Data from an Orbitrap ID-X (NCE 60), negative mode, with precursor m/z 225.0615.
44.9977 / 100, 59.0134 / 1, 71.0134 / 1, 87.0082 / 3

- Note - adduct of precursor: [M+HCOO]-
- Monoisotopic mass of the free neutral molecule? 180.0634
- Empirical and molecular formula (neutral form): C6H12O6
- Class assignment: Organooxygen compounds / Alcohols and polyols
- Biosynthetic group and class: Carbohydrates / Polyols
- Structure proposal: OC1C(O)C(O)C(O)C(O)C1O
- Name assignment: inositol
- Producer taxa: Glycine max, Pisum sativum, Phaseolus vulgaris, Cornus florida, among others
